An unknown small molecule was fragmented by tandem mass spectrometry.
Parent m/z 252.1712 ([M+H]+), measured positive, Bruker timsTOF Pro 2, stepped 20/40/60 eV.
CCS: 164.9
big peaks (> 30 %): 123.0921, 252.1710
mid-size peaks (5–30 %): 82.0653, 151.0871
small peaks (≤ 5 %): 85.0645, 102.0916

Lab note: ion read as [M+H]+, so M = 252.1712 - 1.0073 = 251.1639 Da.
A 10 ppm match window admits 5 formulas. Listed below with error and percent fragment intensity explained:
C13H21N3O2 +2.2 ppm, 99%
C10H22FN3O3 -2.4 ppm, 4%
C11H26NO3P -4.4 ppm, 4%
C12H26ClNO2 -5.1 ppm, 4%
C8H22ClN7 +5.6 ppm, 0%
Since C13H21N3O2 explains more fragment intensity than any rival, it was chosen (+2.2 ppm, RDBE 5).
Assign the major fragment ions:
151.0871 C8H11N2O+, loss of C5H11NO
123.0921 C7H11N2+, loss of C6H11NO2
102.0916 C5H12NO+, loss of C8H10N2O
82.0653 C5H8N+, loss of C8H14N2O2
Possible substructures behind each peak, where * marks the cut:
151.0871 *C(=O)Cc1c(C)nn(C)c1C
123.0921 *Cc1c(C)nn(C)c1C
102.0916 *NCC1CCCO1
Everything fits N-[(oxolan-2-yl)methyl]-2-(1,3,5-trimethyl-1H-pyrazol-4-yl)acetamide, C13H21N3O2, SMILES Cc1nn(C)c(C)c1CC(=O)NCC1CCCO1.
Isomers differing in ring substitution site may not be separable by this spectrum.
